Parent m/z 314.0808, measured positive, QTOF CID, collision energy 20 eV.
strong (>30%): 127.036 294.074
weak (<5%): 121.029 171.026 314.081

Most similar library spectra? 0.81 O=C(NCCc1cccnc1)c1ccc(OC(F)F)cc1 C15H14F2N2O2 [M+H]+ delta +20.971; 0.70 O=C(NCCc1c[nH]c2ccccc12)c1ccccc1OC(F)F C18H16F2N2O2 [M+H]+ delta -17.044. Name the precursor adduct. [M+H]+. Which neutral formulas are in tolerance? C12H13ClFN5O2 (-2.1 ppm), C15H11F4NO2 (+3.0 ppm), C8H14F2N5O4P (-5.2 ppm); 62 CHNOPSFCl formulas within 10 ppm. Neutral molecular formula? C15H11F4NO2. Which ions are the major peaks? 294.074 C15H11F3NO2+; 127.036 C7H5F2+. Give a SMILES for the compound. O=C(NCc1ccc(F)cc1F)c1ccccc1OC(F)F.
